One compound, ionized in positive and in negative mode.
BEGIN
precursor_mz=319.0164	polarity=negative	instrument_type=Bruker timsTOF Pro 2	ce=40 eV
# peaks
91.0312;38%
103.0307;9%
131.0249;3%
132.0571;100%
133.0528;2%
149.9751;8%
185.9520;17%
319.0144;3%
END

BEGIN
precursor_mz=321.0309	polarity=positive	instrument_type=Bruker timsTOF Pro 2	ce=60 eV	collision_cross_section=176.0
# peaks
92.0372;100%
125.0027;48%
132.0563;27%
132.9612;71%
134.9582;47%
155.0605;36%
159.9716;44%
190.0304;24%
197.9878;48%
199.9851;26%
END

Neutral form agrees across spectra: 320.0237 from 319.0164 as [M-H]-; 320.0236 from 321.0309 as [M+H]+.
{"formula": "C14H10Cl2N4O", "fragments": "from the [M+H]+ precursor, 159.9716 C6H4Cl2N+, 132.0563 C7H6N3+", "smiles": "c1c(C(=O)Nc2ccc(Cl)c(Cl)c2)ccc2nnc(C)n12"}
